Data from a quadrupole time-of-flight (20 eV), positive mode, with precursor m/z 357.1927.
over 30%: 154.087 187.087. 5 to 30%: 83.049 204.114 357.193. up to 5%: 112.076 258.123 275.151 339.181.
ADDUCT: [M+H]+
NEUTRAL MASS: 356.1848
FORMULA: C19H24N4O3
PRECURSOR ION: C19H25N4O3+
FRAGMENTS: 204.114 C11H14N3O+; 187.087 C11H11N2O+; 154.087 C8H12NO2+
SMILES: COc1ccc(-n2ccc(CNC(=O)CCNC(=O)C3CC3C)n2)cc1
